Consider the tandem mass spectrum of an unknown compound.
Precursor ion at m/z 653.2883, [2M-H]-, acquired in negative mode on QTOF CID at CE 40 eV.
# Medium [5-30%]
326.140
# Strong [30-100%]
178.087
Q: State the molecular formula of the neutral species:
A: C19H21NO4
Q: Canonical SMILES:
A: CCOc1ccc(CC(=O)NCC(C(=O)O)c2ccccc2)cc1
